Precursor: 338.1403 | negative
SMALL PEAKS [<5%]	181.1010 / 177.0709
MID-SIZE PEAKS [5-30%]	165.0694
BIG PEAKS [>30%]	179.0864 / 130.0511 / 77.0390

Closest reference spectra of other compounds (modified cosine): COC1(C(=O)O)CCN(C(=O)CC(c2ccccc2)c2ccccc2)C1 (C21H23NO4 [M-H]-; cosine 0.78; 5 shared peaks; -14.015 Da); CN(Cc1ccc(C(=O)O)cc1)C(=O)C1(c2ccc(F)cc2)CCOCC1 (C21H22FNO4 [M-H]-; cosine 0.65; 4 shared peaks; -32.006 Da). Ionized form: [M-H]-. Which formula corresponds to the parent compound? C20H21NO4. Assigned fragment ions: 179.0864 C14H11-, 130.0511 C5H8NO3-, 77.0390 C6H5-. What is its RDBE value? 11. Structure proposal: O1CCN(C(=O)CC(c2ccccc2)c2ccccc2)C(C(=O)O)C1. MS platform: Bruker timsTOF Pro 2. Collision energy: 60 eV. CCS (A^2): 186.2.
